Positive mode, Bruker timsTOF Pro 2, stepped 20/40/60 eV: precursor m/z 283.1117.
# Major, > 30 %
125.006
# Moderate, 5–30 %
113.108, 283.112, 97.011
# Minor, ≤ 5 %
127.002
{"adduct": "[M+H]+", "neutral_mass": "282.1038", "precursor_ion": "C13H19N2O3S+", "fragments": "125.006 C6H5OS+; 113.108 C6H13N2+; 97.011 C5H5S+", "formula": "C13H18N2O3S", "rdbe": "6", "groups": "carboxylic acid; amide; tertiary amine; piperazine; thiophene", "smiles": "s1c(C)ccc1C(=O)N1CCN(C(C)C(=O)O)CC1"}
